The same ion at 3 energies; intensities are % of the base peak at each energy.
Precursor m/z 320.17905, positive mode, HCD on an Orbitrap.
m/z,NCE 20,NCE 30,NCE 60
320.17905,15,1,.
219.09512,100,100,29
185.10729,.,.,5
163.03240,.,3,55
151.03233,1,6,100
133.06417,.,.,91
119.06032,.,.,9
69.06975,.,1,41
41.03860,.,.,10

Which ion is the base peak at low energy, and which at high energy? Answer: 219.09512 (C12H15N2S+) and 151.03233 (C7H7N2S+), respectively.
Question: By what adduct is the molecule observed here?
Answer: [M+H]+
Question: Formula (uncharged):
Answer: C17H25N3OS
Question: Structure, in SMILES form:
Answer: C(=O)(CCCC)NC(=S)Nc1ccccc1N1CCCCC1
